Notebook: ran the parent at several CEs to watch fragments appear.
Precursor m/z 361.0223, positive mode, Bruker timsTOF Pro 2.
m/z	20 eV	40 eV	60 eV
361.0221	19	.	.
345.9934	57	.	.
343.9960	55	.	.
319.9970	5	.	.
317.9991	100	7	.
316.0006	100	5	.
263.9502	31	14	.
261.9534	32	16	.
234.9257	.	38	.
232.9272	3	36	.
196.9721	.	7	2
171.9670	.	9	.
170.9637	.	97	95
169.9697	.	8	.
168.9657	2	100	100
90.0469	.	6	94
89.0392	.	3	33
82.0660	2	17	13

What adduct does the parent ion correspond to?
[M+H]+
Which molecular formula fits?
C13H17BrN2O3S
2D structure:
Cc1ccc(Br)cc1S(=O)(=O)N1CCC(C(N)=O)CC1
